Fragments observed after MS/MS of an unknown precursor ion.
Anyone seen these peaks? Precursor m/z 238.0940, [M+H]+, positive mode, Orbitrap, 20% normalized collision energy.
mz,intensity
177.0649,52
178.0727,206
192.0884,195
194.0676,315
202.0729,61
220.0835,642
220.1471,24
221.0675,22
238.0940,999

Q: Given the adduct [M+H]+, what is the neutral mass? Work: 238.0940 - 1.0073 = 237.0867 Da.
5 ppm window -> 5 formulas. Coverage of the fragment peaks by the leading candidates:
C9H11N5O3 +2.3 ppm, 94%
C7H13F2N5S +3.2 ppm, 1%
C9H19NO2S2 +4.2 ppm, 94%
Tie-break: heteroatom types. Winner C9H11N5O3 (+2.3 ppm, RDBE 7); runner-up C9H19NO2S2 needs more element kinds.
Peak-by-peak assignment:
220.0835 C9H10N5O2+, loss of water (H2O)
202.0729 C9H8N5O+, loss of two waters (H4O2)
194.0676 C7H8N5O2+, loss of C2H4O
192.0884 C8H10N5O+, loss of CH2O2
178.0727 C7H8N5O+, loss of C2H4O2
Fragments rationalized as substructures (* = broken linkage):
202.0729 *C(C)C(*)c1cnc2[nH]c(N)nc(=O)c2n1
194.0676 *C(O)c1cnc2[nH]c(N)nc(=O)c2n1
178.0727 *C(*)c1cnc2[nH]c(N)nc(=O)c2n1
We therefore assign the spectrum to CC(O)C(O)c1cnc2[nH]c(N)nc(=O)c2n1, a compound of formula C9H11N5O3.
Likely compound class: Pterins and derivatives
